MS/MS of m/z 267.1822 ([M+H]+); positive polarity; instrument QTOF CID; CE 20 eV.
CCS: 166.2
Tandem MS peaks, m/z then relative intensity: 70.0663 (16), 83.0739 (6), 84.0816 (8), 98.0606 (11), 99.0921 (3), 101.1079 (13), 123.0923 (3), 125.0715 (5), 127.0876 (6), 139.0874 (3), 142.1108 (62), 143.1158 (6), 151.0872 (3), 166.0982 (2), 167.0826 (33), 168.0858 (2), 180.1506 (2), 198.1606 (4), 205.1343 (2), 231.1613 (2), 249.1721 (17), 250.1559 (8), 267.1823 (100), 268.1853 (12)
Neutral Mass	266.1743
Precursor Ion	C13H23N4O2+
Fragments	249.1721 C13H21N4O+; 167.0826 C8H11N2O2+; 142.1108 C7H14N2O+; 101.1079 C5H13N2+; 70.0663 C4H8N+
Formula	C13H22N4O2
Smiles	Cc1nn(C)c(C)c1OCC(=O)N1CCCC1CN
